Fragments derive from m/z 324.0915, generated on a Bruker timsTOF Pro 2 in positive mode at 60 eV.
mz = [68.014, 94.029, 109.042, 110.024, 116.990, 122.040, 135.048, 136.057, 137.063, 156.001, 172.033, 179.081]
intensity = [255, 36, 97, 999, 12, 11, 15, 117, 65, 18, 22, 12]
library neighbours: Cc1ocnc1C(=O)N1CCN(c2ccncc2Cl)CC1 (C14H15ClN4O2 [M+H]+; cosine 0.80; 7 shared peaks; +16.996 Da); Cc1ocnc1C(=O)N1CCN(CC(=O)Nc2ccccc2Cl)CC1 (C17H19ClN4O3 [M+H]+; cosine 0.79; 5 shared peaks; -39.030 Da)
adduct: [M+H]+
formula: C15H15ClFN3O2
precursor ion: C15H16ClFN3O2+
rdbe: 9
smiles: Cc1ocnc1C(=O)N1CCN(c2ccc(F)cc2Cl)CC1
